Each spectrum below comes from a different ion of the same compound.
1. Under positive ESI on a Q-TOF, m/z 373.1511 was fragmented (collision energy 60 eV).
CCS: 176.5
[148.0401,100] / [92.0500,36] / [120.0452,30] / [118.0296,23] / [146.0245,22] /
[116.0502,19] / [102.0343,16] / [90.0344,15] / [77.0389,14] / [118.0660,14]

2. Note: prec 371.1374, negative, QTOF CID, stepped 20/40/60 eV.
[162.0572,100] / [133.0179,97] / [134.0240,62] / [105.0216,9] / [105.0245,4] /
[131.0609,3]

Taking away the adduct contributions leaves 372.1438 from 373.1511 as [M+H]+; 372.1447 from 371.1374 as [M-H]-.
Formula	C18H20N4O5
Fragments	from the [M-H]- precursor, 162.0572 C9H8NO2-, 134.0240 C7H4NO2-
Smiles	CCOc1cc(C#N)ccc1OCC(=O)N(C)CC(=O)Nc1cc(C)on1
Name	2-(4-cyano-2-ethoxyphenoxy)-N-methyl-N-{[(5-methyl-1,2-oxazol-3-yl)carbamoyl]methyl}acetamide
